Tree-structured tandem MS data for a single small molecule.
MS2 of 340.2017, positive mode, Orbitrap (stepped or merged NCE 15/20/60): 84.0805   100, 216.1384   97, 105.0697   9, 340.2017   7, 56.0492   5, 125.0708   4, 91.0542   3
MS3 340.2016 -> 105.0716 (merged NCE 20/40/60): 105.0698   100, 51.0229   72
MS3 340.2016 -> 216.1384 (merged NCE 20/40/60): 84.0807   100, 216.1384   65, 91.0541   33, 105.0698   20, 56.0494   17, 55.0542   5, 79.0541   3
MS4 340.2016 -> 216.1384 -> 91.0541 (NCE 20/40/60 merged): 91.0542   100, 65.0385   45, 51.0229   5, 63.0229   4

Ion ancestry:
C20H26N3O2+ -(C6H8N2O)-> C14H18NO+ -(C7H11NO)-> C7H7+
Q: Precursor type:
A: [M+H]+
Q: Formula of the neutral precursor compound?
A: C20H25N3O2
Q: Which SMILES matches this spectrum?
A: Cc1cc(C)nc(OC2CCCN(C(=O)CCc3ccccc3)C2)n1
